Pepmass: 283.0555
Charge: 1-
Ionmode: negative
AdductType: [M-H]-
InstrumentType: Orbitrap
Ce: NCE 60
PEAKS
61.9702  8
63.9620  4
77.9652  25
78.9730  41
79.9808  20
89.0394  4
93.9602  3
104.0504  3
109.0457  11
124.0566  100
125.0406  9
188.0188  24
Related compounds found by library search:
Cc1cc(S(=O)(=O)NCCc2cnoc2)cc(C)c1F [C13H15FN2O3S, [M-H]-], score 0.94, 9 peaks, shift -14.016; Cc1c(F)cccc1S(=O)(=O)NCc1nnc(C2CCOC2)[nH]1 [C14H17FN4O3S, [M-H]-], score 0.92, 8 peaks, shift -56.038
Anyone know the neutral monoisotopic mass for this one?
284.0631
Give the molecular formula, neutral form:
C12H13FN2O3S
Which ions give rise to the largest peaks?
188.0188 C7H7FNO2S-, 78.9730 HNO2S-, 77.9652 NO2S-
Count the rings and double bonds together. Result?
7
Tentative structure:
Cc1c(F)cccc1S(=O)(=O)NCCc1cnoc1
